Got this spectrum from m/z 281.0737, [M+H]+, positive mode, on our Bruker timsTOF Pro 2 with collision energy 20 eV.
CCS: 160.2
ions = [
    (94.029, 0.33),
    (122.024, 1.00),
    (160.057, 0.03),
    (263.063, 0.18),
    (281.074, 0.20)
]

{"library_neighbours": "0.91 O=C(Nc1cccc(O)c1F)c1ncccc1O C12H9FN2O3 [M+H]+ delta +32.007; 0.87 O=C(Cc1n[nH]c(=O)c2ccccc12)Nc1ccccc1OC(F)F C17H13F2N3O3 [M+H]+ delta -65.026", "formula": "C13H10F2N2O3", "precursor_ion": "C13H11F2N2O3+", "fragments": "263.063 C13H9F2N2O2+; 122.024 C6H4NO2+; 94.029 C5H4NO+", "neutral_losses": "H2O (water) to 263.063", "rdbe": "9", "smiles": "COc1cc(F)c(NC(=O)c2ncccc2O)cc1F", "name": "N-(2,5-difluoro-4-methoxyphenyl)-3-hydroxypyridine-2-carboxamide"}
